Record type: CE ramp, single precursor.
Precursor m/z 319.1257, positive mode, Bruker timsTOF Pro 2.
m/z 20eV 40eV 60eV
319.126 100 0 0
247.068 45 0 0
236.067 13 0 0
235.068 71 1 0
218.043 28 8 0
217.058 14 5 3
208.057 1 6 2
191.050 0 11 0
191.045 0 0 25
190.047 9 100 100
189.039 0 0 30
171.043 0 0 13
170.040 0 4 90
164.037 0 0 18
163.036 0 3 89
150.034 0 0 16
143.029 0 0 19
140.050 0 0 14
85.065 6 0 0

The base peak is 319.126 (C17H17F2N2O2+) when the collision energy is low and 190.047 (C11H6F2N+) when it is high.
How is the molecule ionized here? [M+H]+. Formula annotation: C17H16F2N2O2. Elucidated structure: O=C(NC1CCOCC1)c1ccc(-c2cc(F)ccc2F)cn1. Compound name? 5-(2,5-difluorophenyl)-N-(oxan-4-yl)pyridine-2-carboxamide.
